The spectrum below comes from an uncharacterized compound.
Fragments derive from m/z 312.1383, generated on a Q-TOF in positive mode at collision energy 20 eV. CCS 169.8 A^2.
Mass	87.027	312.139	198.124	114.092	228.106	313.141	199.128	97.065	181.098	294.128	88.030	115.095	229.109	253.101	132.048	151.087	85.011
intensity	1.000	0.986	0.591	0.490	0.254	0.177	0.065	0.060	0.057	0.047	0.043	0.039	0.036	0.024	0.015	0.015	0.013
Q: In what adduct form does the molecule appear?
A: [M+H]+
Q: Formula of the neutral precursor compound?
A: C14H21N3O3S
Q: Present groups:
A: amide, thioether
Q: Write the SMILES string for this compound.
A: Cc1noc(C(NC(=O)C2CCCS2)C2CCOCC2)n1
